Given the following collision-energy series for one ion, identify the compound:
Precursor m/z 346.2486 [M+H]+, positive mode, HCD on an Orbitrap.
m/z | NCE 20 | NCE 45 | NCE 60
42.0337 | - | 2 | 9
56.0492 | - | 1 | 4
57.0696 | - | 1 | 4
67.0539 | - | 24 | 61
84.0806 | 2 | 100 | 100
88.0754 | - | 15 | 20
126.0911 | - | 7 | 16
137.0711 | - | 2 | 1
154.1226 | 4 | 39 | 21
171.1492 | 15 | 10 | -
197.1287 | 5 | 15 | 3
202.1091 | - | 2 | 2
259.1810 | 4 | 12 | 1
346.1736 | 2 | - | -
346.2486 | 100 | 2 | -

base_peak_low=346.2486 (C20H32N3O2+); base_peak_high=84.0806 (C5H10N+)
{"fragments": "259.1810 C16H23N2O+, 197.1287 C10H17N2O2+, 171.1492 C9H19N2O+, 154.1226 C9H16NO+, 126.0911 C7H12NO+, 88.0754 C4H10NO+, 84.0806 C5H10N+, 67.0539 C5H7+", "formula": "C20H31N3O2", "smiles": "CC(C)(C)c1ccc(NC(=O)NCC2(N3CCOCC3)CCC2)cc1"}
